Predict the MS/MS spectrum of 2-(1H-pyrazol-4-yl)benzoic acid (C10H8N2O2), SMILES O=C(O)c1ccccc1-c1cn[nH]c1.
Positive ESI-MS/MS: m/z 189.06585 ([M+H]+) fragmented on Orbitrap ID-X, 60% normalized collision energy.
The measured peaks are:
# SMALL (up to 5%)
143.06049 [C9H7N2+]; 126.03396 [C9H4N+]; 65.03856
# MEDIUM (5 to 30%)
171.05549 [C10H7N2O+]; 115.05426; 142.05267 [C9H6N2+]; 134.06010; 144.04447
# LARGE (over 30%)
116.04952; 89.03854 [C7H5+]; 153.04478 [C10H5N2+]
